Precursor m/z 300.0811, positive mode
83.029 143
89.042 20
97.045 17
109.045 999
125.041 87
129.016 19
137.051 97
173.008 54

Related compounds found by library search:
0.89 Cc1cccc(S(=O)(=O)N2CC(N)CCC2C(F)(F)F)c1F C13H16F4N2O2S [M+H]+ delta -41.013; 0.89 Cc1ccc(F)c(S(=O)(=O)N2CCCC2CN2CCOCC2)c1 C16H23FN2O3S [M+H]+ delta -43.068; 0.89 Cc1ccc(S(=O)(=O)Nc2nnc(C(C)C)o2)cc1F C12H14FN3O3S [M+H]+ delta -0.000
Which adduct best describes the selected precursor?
[M+H]+
neutral_monoisotopic_mass:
299.0740
So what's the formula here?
C12H14FN3O3S
Label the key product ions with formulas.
173.008 C7H6FO2S+, 109.045 C7H6F+
What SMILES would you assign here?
CC(C)c1nnc(NS(=O)(=O)c2c(C)cccc2F)o1
Assigned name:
2-fluoro-6-methyl-N-[5-(propan-2-yl)-1,3,4-oxadiazol-2-yl]benzene-1-sulfonamide
Which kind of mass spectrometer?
Bruker timsTOF Pro 2
Collision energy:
40 eV
Collision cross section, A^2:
163.5
